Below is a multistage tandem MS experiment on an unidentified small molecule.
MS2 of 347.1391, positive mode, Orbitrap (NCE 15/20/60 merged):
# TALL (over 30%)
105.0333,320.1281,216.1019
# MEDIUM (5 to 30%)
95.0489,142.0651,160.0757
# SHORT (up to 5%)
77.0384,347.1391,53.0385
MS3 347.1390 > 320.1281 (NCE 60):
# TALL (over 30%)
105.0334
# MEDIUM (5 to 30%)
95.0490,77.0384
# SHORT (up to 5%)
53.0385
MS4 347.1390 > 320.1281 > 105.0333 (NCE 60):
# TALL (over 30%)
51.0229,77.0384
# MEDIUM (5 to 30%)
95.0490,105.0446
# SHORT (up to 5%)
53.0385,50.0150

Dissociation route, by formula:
C21H19N2O3+ -(CHN)-> C20H18NO3+ -(C13H13NO2)-> C7H5O+
1. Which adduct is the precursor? [M+H]+
2. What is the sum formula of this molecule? C21H18N2O3
3. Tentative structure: CCOC(=O)CC1(C#N)c2ccccc2C=CN1C(=O)c1ccccc1
